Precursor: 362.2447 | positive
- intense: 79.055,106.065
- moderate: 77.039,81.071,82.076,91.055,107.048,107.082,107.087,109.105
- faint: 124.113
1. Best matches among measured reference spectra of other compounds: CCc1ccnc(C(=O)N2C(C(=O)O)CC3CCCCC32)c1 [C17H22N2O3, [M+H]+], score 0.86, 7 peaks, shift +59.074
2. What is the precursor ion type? [M+NH4]+
3. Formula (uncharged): C20H28N2O3
4. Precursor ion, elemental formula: C20H32N3O3+
5. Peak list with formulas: 124.113 C8H14N+; 107.087 C8H11+; 107.048 C7H7O+; 106.065 C7H8N+; 91.055 C7H7+; 81.071 C6H9+; 79.055 C6H7+; 77.039 C6H5+
6. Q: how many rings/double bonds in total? 8
7. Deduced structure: CCOC1CC(NC(=O)Cc2ccc(NC(C)=O)cc2)C12CCCC2
8. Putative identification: 2-(4-acetamidophenyl)-N-{3-ethoxyspiro[3.4]octan-1-yl}acetamide
9. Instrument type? Bruker timsTOF Pro 2
10. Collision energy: 60 eV
11. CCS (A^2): 199.1
